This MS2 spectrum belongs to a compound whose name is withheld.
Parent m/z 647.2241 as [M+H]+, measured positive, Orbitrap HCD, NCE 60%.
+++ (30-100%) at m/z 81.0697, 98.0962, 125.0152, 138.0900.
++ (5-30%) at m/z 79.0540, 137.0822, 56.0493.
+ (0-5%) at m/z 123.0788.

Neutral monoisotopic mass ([M+H]+): 647.2241 - 1.0073 = 646.2168 Da
Of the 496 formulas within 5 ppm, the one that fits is C30H39ClN6O4S2 (+0.9 ppm, RDBE 14).
So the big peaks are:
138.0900 C6H10N4+, loss of C24H30ClN2O4S2
125.0152 C7H6Cl+, loss of C23H34N6O4S2; chlorobenzyl
98.0962 C6H12N+, loss of C24H28ClN5O4S2
81.0697 C6H9+, loss of C24H31ClN6O4S2
79.0540 C6H7+, loss of C24H33ClN6O4S2
Product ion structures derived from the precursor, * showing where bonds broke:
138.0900 *N(*)Cc1ccnc(NC)n1
125.0152 *Cc1ccc(Cl)cc1
98.0962 *C1CCC(N)CC1
81.0697 *C1CCC(*)CC1
Best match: Deltasonamide 2 (C30H39ClN6O4S2), SMILES CNc1nccc(CN(C2CCC(N)CC2)S(=O)(=O)c2ccc(S(=O)(=O)N(Cc3ccc(Cl)cc3)C3CCCC3)cc2)n1
